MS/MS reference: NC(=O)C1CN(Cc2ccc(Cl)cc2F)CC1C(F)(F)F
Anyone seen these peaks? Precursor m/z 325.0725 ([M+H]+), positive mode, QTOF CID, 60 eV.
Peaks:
big peaks [>30%]: m/z 143.0063
mid-size peaks [5-30%]: m/z 107.0294 / 108.0372 / 116.9904
small peaks [<5%]: m/z 83.0290
